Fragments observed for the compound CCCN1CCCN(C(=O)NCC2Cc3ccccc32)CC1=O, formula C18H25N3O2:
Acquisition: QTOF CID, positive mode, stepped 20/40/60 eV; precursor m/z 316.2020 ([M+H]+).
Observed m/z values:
316.2019 0.06 "C18H26N3O2+"
157.1340 1.00 "C8H17N2O+"
155.1183 0.08 "C8H15N2O+"
129.1391 0.26 "C7H17N2+"
117.0701 0.07 "C9H9+"
115.0543 0.07 "C9H7+"
98.0966 0.02 "C6H12N+"
91.0541 0.04 "C7H7+"
86.0965 0.27 "C5H12N+"
72.0810 0.21 "C4H10N+"
70.0652 0.02 "C4H8N+"
Ion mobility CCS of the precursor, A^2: 171.7
